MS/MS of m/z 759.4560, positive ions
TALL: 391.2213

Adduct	[2M+Na]+
Neutral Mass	368.2325
Formula	C20H28N6O
Fragments	391.2213 C20H28N6NaO+
Instrument	Bruker timsTOF Pro 2
Collision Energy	40 eV
Ccs	266.9
